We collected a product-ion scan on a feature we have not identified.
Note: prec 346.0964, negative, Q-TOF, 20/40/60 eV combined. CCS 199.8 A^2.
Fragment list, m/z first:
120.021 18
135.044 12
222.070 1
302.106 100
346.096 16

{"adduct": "[M-H]-", "formula": "C17H18ClN3O3", "groups": "carboxylic acid; amide; benzene ring; aryl chloride", "smiles": "CC(C)C(c1ccccc1Cl)N(C)C(=O)c1cnc(C(=O)O)cn1"}
